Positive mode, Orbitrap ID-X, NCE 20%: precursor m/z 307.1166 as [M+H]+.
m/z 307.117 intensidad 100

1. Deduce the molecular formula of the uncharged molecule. C15H13F3N4
